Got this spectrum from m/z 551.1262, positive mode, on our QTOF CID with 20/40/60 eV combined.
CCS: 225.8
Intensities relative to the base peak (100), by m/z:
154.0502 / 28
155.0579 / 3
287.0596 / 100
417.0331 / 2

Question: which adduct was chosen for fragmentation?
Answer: [2M+Na]+
Question: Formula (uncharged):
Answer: C11H12N4O2S
Question: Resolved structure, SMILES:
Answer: COC(=O)CSc1nnnn1-c1cccc(C)c1
